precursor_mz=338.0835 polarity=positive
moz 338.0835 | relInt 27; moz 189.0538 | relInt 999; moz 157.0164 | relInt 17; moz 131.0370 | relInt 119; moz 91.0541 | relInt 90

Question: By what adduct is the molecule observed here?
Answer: [M+H]+
Question: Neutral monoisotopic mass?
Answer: 337.0764
Question: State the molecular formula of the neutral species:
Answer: C14H16ClN5OS
Question: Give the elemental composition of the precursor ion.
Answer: C14H17ClN5OS+
Question: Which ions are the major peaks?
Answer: 189.0538 C6H10ClN4O+; 131.0370 C5H8ClN2+; 91.0541 C7H7+
Question: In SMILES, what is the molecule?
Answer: Cc1nn(C)c(C(=O)NNC(=S)NCc2ccccc2)c1Cl
Question: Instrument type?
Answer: Orbitrap ID-X
Question: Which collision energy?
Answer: NCE 15
